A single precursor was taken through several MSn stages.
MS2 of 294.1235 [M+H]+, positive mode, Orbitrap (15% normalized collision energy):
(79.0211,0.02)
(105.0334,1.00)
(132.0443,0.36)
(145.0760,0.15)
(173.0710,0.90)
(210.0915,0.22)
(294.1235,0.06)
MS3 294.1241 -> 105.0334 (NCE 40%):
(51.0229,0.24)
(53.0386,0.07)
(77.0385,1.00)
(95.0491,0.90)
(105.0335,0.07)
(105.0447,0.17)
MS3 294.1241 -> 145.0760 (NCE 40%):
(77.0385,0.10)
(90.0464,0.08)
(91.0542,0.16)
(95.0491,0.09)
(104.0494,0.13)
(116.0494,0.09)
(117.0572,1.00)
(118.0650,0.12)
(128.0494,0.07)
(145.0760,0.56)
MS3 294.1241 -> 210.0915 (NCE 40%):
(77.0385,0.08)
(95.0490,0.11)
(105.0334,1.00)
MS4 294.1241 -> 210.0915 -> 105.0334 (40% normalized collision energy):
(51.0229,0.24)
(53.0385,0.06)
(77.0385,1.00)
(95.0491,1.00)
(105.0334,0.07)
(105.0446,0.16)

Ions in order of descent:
C17H16N3O2+ -(C10H11N3O)-> C7H5O+
C17H16N3O2+ -(C8H7NO2)-> C9H9N2+
C17H16N3O2+ -(C3H4N2O)-> C14H12NO+ -(C7H7N)-> C7H5O+
{"formula": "C17H15N3O2", "smiles": "c1ccccc1C(=O)NC(c1ccccc1)c1nc(C)no1"}
